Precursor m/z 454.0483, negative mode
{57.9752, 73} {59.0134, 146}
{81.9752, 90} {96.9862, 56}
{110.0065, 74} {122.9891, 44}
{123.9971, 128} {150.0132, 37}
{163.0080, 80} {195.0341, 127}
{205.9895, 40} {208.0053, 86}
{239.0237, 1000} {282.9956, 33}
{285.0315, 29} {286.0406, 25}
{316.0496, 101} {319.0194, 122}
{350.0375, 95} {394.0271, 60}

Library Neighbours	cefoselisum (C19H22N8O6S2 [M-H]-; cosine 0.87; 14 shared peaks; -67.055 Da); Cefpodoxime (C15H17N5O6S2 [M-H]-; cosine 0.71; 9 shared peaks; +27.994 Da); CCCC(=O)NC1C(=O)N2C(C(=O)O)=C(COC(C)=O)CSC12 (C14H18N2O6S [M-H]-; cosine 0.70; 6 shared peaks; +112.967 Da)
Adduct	[M-H]-
Neutral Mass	455.0569
Formula	C16H17N5O7S2
Fragments	195.0341 C7H7N4OS-, 163.0080 C6H3N4S-, 123.9971 C4H2N3S-, 81.9752 C3NS-, 59.0134 C2H3O2-
Diagnostic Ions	59.0134 = acetate or sugar cross-ring ion
Class	Lactams / Beta lactams
Np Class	Amino acids and Peptides > β-lactams
Smiles	N(OC)=C(C(=O)NC1C(=O)N2C(C(=O)O)=C(COC(C)=O)CSC12)c1csc(N)n1
Name	cefotaxime
Reported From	Melodinus khasianus, Melodinus cochinchinensis
Instrument	Orbitrap ID-X
Collision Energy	merged NCE 15/20/60
